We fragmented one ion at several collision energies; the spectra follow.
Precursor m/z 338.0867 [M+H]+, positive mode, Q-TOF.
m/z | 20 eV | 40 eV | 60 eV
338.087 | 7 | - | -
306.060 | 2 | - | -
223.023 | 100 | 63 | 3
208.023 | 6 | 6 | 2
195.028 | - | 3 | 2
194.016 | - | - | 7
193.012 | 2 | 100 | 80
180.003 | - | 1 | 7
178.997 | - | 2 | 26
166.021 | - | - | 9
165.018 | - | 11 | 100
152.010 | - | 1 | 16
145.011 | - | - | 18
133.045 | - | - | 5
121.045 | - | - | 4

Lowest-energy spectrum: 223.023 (C11H8FO2S+) on top. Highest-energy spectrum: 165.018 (C9H6FS+) on top.
What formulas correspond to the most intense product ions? 223.023 C11H8FO2S+, 193.012 C10H6FOS+, 178.997 C9H4FOS+, 165.018 C9H6FS+. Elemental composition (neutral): C16H16FNO4S. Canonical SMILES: COC(=O)c1sc2cccc(F)c2c1CNC(=O)C1CCCO1.
